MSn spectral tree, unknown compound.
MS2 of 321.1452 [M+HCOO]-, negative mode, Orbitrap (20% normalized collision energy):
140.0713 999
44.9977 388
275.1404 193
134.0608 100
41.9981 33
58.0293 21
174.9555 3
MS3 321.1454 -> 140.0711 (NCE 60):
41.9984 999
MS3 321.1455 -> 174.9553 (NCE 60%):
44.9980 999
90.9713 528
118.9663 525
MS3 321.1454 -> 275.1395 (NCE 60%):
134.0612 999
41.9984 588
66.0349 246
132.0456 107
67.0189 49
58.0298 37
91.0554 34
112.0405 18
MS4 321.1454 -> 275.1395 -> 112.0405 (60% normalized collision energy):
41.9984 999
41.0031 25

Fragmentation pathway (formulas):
C16H21N2O5- -(C9H11NO3)-> C7H10NO2-
C16H21N2O5- -(CH2O2)-> C15H19N2O3- -(C10H13NO)-> C5H6NO2-
Question: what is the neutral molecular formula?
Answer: C15H20N2O3
Question: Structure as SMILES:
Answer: O=C(NCCC1(O)CCC1)Nc1cccc2c1CCO2
